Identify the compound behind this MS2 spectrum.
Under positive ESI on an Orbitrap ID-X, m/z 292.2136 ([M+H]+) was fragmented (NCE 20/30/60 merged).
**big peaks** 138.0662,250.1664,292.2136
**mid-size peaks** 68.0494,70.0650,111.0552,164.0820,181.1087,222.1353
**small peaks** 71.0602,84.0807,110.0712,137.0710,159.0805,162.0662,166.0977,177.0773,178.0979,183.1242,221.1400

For [M+H]+ the neutral molecule weighs 292.2136 - 1.0073 = 291.2063.
5 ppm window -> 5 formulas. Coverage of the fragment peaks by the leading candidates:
C15H25N5O +1.4 ppm, 100%
C12H26FN5O2 -2.5 ppm, 16%
C15H33NS2 +3.0 ppm, 48%
C13H30N3O2P -4.3 ppm, 16%
A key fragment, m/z 138.0662, matches C6H8N3O+ derived from C15H25N5O and has no counterpart in C15H33NS2.
The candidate C15H25N5O wins on explained fragment intensity; error +1.4 ppm, RDBE 6.
Fragment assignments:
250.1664 C12H20N5O+, loss of propene (C3H6)
222.1353 C10H16N5O+, loss of C5H10
181.1087 C8H13N4O+, loss of C7H13N
164.0820 C8H10N3O+, loss of C7H16N2
138.0662 C6H8N3O+, loss of C9H18N2
70.0650 C4H8N+, loss of C11H18N4O; pyrrolinium (proline/pyrrolidine immonium)
68.0494 C4H6N+, loss of C11H20N4O
Substructure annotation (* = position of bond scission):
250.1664 *Oc1cc(N2CCN(C3CCNC3)CC2)ncn1
181.1087 *Oc1cc(N2CCN(*)CC2)ncn1
70.0650 *C1CCNC1
68.0494 *C1CCNC1
The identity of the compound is CC(C)Oc1cc(N2CCN(C3CCNC3)CC2)ncn1, formula C15H25N5O.
